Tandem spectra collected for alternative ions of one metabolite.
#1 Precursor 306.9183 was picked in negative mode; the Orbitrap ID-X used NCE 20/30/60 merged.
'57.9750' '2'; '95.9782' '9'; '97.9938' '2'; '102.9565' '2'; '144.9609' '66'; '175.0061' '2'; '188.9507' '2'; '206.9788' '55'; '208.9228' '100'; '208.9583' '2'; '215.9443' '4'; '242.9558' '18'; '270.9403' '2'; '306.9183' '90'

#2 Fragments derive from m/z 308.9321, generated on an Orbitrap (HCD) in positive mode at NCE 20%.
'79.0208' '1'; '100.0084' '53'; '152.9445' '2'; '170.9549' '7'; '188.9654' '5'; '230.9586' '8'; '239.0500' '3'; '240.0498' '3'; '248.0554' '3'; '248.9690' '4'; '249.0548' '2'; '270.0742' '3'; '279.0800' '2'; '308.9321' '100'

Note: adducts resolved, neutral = 307.9256 from 306.9183 as [M-H]-; 307.9248 from 308.9321 as [M+H]+.
formula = C9H6Cl2N2O2S2
fragments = from the [M-H]- precursor, 208.9228 C6H3Cl2O2S-
smiles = O=S(=O)(Nc1nccs1)c1cc(Cl)ccc1Cl
